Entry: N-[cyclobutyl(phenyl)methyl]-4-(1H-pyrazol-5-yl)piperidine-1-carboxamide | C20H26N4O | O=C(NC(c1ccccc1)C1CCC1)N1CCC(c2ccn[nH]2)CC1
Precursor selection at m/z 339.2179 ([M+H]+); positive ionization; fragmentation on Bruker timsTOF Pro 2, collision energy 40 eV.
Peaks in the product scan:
ABUNDANT, above 30% of base peak: m/z 91.0549 [C7H7+], 135.0923 [C8H11N2+], 152.1190 [C8H14N3+], 178.0979 [C9H12N3O+]
LESS ABUNDANT, 5-30%: m/z 81.0456 [C4H5N2+], 145.1019 [C11H13+], 150.1033 [C8H12N3+]
LOW ABUNDANCE, below 5%: m/z 95.0611 [C5H7N2+], 107.0617 [C6H7N2+], 109.0767 [C6H9N2+], 121.0762 [C7H9N2+], 133.0771 [C8H9N2+], 149.0716 [C8H9N2O+], 161.0716 [C9H9N2O+]
CCS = 180.2
